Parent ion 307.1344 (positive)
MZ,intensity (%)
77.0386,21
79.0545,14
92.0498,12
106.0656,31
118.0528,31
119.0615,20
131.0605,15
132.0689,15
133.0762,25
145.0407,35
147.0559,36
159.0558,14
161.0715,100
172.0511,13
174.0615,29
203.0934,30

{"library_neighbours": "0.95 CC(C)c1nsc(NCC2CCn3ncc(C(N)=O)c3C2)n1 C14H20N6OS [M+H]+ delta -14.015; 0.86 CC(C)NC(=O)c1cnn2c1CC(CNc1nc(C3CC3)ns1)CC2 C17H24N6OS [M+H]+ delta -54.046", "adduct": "[M+H]+", "neutral_mass": "306.1263", "candidate_formulas": "C8H21F2N4O4P (+0.9 ppm), C10H19FN6O2S (-1.0 ppm), C13H18N6OS (+2.8 ppm), C15H27ClS2 (+9.3 ppm); 40 CHNOPSFCl formulas within 10 ppm", "formula": "C13H18N6OS", "rdbe": "8", "smiles": "C(C)c1nsc(NCC2CCn3ncc(C(N)=O)c3C2)n1", "instrument": "Bruker timsTOF Pro 2", "collision_energy": "60 eV", "ccs": "167.8"}
